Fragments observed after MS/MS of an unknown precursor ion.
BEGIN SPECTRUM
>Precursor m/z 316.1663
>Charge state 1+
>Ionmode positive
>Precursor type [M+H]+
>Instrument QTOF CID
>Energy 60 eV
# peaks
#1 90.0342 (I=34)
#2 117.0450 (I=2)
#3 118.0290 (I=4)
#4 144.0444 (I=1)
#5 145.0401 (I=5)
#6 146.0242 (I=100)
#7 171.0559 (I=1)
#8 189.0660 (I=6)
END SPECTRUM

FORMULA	C17H21N3O3
GROUPS	alcohol, aniline nitrogen, benzene ring, pyrimidine
SMILES	O=c1c2ccccc2nc(N2CCOCC3(CC3)C2)n1CCO
